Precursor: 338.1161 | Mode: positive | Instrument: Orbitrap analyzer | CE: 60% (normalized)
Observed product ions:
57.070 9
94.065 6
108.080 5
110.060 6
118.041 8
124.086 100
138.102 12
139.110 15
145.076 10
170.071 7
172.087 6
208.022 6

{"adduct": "[M+H]+", "neutral_mass": "337.1096", "precursor_ion": "C15H20N3O4S+", "fragments": "139.110 C7H13N3+, 138.102 C7H12N3+, 124.086 C6H10N3+", "diagnostic_ions": "57.070 = butyl cation", "formula": "C15H19N3O4S", "rdbe": "8", "groups": "carboxylic acid, sulfonamide, benzene ring, pyrazole", "smiles": "Cc1ccc(S(=O)(=O)Nc2cc(C(C)(C)C)[nH]n2)cc1C(=O)O", "name": "5-[(3-tert-butyl-1H-pyrazol-5-yl)sulfamoyl]-2-methylbenzoic acid"}
